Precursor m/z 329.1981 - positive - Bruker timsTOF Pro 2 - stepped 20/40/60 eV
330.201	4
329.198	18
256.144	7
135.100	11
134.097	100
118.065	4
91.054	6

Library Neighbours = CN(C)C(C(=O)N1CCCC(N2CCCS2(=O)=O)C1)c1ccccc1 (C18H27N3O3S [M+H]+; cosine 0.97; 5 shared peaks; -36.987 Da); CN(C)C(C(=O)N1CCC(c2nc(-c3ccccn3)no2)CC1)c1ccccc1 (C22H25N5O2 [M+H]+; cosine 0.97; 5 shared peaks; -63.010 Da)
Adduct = [M+H]+
Formula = C18H24N4O2
Fragments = 256.144 C15H18N3O+; 134.097 C9H12N+; 118.065 C8H8N+; 91.054 C7H7+
Diagnostic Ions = 91.054 = benzyl/tropylium
Rdbe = 9
Smiles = Cc1noc(C2CCCN(C(=O)C(c3ccccc3)N(C)C)C2)n1
